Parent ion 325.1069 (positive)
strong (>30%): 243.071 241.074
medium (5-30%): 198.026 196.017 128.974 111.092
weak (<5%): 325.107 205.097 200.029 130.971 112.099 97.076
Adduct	[M+H]+
Formula	C14H17ClN4O3
Precursor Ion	C14H18ClN4O3+
Smiles	Cc1nc(CN(C)C2CCN(C(=O)c3ccoc3Cl)C2)no1
Instrument	Bruker timsTOF Pro 2
Collision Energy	20 eV
Ccs	169.0
